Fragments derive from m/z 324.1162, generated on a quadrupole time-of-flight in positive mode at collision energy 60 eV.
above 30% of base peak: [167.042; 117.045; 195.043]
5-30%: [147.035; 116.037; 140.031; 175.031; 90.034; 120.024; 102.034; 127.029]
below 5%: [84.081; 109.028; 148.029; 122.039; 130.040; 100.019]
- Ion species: [M+H]+
- Candidate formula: C15H15F2N3O3
- What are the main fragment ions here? 167.042 C8H5F2N2+, 147.035 C8H4FN2+, 117.045 C7H5N2+
- Which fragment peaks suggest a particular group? 84.081 = tetrahydropyridinium (piperidine type)
- Functional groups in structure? carboxylic acid; amide; benzene ring; piperidine; imidazole
- Which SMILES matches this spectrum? O=C(O)C1CCCCN1C(=O)c1ccc2[nH]c(C(F)F)nc2c1
